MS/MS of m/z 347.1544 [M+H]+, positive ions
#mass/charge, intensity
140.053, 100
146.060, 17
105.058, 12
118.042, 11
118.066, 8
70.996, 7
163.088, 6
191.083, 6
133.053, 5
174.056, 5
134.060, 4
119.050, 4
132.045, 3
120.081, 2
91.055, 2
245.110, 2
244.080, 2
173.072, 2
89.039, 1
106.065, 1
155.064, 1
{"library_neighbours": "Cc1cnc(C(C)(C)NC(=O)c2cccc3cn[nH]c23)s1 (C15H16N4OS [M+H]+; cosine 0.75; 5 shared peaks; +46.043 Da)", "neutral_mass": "346.1463", "formula": "C17H22N4O2S", "fragments": "163.088 C9H11N2O+; 146.060 C9H8NO+; 140.053 C7H10NS+; 118.066 C8H8N+; 105.058 C7H7N+", "smiles": "CC(C)c1nc(CNCc2ccc(C(=O)NCC(N)=O)cc2)cs1", "name": "2-({4-[({[2-(propan-2-yl)-1,3-thiazol-4-yl]methyl}amino)methyl]phenyl}formamido)acetamide", "instrument": "Bruker timsTOF Pro 2", "collision_energy": "40 eV", "ccs": "175.7"}
